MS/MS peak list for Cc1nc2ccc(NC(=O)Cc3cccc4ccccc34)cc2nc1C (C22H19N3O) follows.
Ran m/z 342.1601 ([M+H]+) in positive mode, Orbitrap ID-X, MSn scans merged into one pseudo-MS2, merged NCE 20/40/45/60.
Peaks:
65.038, Intensität 134
92.049, Intensität 162
106.065, Intensität 39
115.054, Intensität 110
133.063, Intensität 56
133.076, Intensität 158
141.070, Intensität 160
159.079, Intensität 57
174.103, Intensität 1000
175.087, Intensität 90
200.082, Intensität 160
342.160, Intensität 447
